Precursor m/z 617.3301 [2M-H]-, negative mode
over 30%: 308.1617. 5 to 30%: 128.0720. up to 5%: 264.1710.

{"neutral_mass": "309.1689", "formula": "C15H23N3O4", "precursor_ion": "C30H45N6O8-", "fragments": "308.1617 C15H22N3O4-; 128.0720 C6H10NO2-", "smiles": "CC1(C(=O)O)CCN(C(=O)CCc2nc(C(C)(C)C)no2)C1", "instrument": "Bruker timsTOF Pro 2", "collision_energy": "40 eV", "ccs": "254.1"}
